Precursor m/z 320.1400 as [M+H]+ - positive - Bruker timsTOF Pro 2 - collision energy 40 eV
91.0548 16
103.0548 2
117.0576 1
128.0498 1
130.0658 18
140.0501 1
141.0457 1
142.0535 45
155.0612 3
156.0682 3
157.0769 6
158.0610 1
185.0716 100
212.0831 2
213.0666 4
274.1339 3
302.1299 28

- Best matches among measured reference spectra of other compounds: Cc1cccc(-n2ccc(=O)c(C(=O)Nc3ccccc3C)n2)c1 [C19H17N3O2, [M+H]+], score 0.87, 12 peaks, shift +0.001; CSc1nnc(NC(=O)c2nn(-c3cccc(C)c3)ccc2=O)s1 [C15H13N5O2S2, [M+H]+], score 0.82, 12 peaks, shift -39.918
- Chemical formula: C19H17N3O2
- Molecular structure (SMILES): Cc1ccc(-n2ccc(=O)c(C(=O)Nc3cccc(C)c3)n2)cc1
- What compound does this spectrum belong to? N-(3-methylphenyl)-1-(4-methylphenyl)-4-oxo-1,4-dihydropyridazine-3-carboxamide
